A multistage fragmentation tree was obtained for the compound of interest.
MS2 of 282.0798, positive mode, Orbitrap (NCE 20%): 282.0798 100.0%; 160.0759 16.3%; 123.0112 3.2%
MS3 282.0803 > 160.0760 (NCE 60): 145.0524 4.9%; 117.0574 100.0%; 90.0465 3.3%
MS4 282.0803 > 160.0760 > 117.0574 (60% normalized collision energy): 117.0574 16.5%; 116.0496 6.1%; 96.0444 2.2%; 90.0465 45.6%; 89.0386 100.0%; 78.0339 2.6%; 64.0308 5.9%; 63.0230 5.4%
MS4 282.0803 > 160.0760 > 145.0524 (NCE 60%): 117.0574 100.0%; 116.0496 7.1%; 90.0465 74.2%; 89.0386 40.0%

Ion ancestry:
C13H16NO4S+ -(C3H6O3S)-> C10H10NO+ -(C2H3O)-> C8H7N+
C13H16NO4S+ -(C3H6O3S)-> C10H10NO+ -(CH3)-> C9H7NO+
ADDUCT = [M]+
FORMULA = C13H16NO4S+
SMILES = COc1ccc2c(ccc[n+]2CCCS(=O)(=O)O)c1
